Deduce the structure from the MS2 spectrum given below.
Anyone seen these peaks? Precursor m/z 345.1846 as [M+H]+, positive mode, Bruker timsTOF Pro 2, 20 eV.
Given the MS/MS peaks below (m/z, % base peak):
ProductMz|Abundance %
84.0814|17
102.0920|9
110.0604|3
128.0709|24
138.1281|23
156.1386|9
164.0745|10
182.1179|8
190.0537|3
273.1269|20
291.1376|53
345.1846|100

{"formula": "C16H28N2O4S", "smiles": "O=C(NCC1CCCS(=O)(=O)C1)N1CCC(OCC2CC2)CC1"}
